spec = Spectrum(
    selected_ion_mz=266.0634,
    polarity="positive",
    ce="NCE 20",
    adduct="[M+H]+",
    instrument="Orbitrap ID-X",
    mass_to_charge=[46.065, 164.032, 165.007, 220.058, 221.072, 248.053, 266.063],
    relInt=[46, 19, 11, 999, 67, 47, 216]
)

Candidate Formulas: C10H10F3NO4 (-0.3 ppm), C7H15Cl2F2N3O (+0.4 ppm), C6H15ClF2N3O2P (+1.0 ppm), C8H13ClFN5S (-1.1 ppm); 15 CHNOPSFCl formulas within 5 ppm
Formula: C10H10F3NO4
Fragments: 248.053 C10H9F3NO3+; 220.058 C9H9F3NO2+
Neutral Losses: H2O (water) to 248.053, CH2O2 (formic acid (or H2O + CO)) to 220.058
Smiles: CC(O)(Cn1cc(C(F)(F)F)ccc1=O)C(=O)O
Name: 2-hydroxy-2-methyl-3-[2-oxo-5-(trifluoromethyl)-1,2-dihydropyridin-1-yl]propanoic acid
